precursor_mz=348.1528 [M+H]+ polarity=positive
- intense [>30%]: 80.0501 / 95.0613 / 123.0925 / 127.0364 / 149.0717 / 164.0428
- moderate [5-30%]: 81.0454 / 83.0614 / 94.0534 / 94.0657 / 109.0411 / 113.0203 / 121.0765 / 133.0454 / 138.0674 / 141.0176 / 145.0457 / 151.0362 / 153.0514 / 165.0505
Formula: C18H19F2N3O2
Rdbe: 10
Groups: amide, benzene ring, pyrazole, aryl fluoride
Smiles: Cn1nc(C2CC2)cc1C(=O)NC1CCOC1c1ccc(F)c(F)c1
Instrument: Bruker timsTOF Pro 2
Collision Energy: 60 eV
Ccs: 188.7
